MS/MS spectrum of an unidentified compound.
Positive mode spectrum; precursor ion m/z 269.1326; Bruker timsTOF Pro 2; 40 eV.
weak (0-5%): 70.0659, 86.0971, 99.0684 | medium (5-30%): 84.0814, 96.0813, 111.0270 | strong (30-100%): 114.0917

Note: [M+H]+ assumed; M = 269.1326 - 1.0073 = 268.1253 Da.
10 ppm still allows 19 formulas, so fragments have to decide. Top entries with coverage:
C10H21FN2O3S -1.4 ppm, 100%
C13H20N2O2S +2.9 ppm, 100%
C10H18F2N2O4 +6.9 ppm, 100%
C10H18F2N2O4 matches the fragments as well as C13H20N2O2S; still, the formula is C13H20N2O2S (+2.9 ppm, RDBE 5).
Diagnostic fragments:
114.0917 C6H12NO+, loss of C7H9NOS
111.0270 C6H7S+, loss of C7H14N2O2
99.0684 C5H9NO+, loss of C8H12NOS
96.0813 C6H10N+, loss of C7H11NO2S
84.0814 C5H10N+, loss of C8H11NO2S
Confirmed: CC1CN(CC(=O)NCCc2cccs2)CCO1 (C13H20N2O2S).
